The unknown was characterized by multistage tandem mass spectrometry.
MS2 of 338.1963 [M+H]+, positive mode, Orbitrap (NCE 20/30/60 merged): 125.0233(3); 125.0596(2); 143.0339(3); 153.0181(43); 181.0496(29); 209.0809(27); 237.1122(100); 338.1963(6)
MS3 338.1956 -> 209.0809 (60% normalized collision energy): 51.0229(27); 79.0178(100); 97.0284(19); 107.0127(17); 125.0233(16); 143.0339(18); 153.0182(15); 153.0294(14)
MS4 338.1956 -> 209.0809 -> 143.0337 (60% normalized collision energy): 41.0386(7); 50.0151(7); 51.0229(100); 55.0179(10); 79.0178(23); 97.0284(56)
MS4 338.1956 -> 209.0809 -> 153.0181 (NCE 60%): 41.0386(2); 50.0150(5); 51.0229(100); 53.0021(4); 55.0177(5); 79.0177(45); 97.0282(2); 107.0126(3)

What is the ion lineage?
C18H28NO5+ -(C7H15NO)-> C11H13O4+ -(C4H8)-> C7H5O4+
FORMULA	C18H27NO5
SMILES	CCOc1cc(C(=O)NCC2CCCO2)cc(OCC)c1OCC
NAME	3,4,5-triethoxy-N-(tetrahydro-2-furanylmethyl)benzamide
